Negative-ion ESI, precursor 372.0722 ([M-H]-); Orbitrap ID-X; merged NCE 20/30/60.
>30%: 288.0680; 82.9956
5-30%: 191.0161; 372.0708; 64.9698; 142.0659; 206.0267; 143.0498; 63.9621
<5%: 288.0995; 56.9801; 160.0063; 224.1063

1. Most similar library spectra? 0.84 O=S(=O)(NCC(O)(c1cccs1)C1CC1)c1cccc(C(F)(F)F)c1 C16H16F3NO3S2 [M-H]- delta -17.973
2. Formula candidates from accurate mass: C21H18Cl2FN (-1.5 ppm), C19H19NO3S2 (-3.1 ppm), C13H18F3NO6S (-3.3 ppm), C14H23Cl2FNO3P (+4.9 ppm); 69 CHNOPSFCl formulas within 5 ppm
3. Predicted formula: C19H19NO3S2
4. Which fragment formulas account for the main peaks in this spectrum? 206.0267 C10H8NO2S-; 191.0161 C10H7O2S-; 82.9956 C4H3S-; 64.9698 HO2S-; 63.9621 O2S-
5. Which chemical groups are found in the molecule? alcohol; sulfonamide; benzene ring; thiophene
6. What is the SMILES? O=S(=O)(NCC(O)(c1cccs1)C1CC1)c1cccc2ccccc12
